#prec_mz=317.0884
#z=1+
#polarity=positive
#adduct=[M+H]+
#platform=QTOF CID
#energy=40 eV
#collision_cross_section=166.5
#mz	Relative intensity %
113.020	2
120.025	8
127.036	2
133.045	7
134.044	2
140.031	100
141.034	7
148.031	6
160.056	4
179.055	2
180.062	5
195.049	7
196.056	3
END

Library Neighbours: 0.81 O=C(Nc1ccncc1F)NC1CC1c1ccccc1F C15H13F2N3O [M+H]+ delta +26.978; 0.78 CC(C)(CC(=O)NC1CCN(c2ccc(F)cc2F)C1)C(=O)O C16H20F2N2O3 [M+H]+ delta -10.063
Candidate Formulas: C12H20ClF2O3P (+1.4 ppm), C12H14F2N4O2S (+1.8 ppm), C10H8N10O3 (+9.6 ppm); 66 CHNOPSFCl formulas within 10 ppm
Formula: C12H14F2N4O2S
Groups: sulfonamide, benzene ring, aryl fluoride
Name: 2-[1-(2,6-difluorophenyl)-1H-1,2,3-triazol-4-yl]-N,N-dimethylethane-1-sulfonamide
Smiles: n1nc(CCS(=O)(=O)N(C)C)cn1-c1c(F)cccc1F
